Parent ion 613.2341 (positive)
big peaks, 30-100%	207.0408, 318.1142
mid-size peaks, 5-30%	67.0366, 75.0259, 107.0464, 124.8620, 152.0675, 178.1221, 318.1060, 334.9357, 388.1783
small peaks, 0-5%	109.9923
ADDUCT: [2M+Na]+
FORMULA: C15H18FNO4
FRAGMENTS: 152.0675 C6H11NNaO2+, 107.0464 C5H8NaO+
SMILES: COc1ccc(CC(=O)NC2(C(=O)O)CCCC2)cc1F
NAME: 1-[2-(3-fluoro-4-methoxyphenyl)acetamido]cyclopentane-1-carboxylic acid
INSTRUMENT: Bruker timsTOF Pro 2
COLLISION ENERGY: 60 eV
CCS: 234.1
